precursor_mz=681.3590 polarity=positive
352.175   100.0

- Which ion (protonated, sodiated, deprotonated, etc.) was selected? [2M+Na]+
- Deduce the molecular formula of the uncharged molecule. C17H23N5O2
- Write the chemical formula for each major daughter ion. 352.175 C17H23N5NaO2+
- Which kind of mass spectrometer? Bruker timsTOF Pro 2
- Energy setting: 20/40/60 eV combined
- Collision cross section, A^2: 252.3
